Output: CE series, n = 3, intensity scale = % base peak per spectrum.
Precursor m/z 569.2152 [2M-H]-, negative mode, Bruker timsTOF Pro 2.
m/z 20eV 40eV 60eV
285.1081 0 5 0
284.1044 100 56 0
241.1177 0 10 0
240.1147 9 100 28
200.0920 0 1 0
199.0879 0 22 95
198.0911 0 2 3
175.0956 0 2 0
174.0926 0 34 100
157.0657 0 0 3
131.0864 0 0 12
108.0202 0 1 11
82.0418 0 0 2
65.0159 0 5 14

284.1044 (C15H14N3O3-) rules the low-energy spectrum, and 174.0926 (C11H12NO-) rules the high-energy one.
Annotated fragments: 284.1044 C15H14N3O3-; 240.1147 C14H14N3O-; 174.0926 C11H12NO-; 131.0864 C10H11-; 108.0202 C4H2N3O-; 65.0159 C3HN2-
Anyone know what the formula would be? C15H15N3O3
Molecular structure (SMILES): Cc1cccc(C2CC2C(=O)Nc2cc(C(=O)O)[nH]n2)c1
